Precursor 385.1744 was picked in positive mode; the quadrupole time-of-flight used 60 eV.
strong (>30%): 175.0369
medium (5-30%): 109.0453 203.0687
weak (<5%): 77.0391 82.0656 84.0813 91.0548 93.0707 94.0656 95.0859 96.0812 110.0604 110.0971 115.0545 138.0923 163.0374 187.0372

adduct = [M+H]+
formula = C19H23F3N2O3
fragments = 203.0687 C10H10F3O+
name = 2-methyl-N-{6-oxo-5-azaspiro[3.5]nonan-9-yl}-2-[4-(trifluoromethoxy)phenyl]propanamide
smiles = CC(C)(C(=O)NC1CCC(=O)NC12CCC2)c1ccc(OC(F)(F)F)cc1
